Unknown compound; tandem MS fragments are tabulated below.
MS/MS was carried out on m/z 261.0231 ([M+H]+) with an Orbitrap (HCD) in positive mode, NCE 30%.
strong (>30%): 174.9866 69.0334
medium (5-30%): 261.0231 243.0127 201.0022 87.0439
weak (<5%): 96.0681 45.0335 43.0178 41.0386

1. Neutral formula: C9H13BrN2O2
2. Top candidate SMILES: Cc1nn(C(C)CC(=O)O)c(C)c1Br
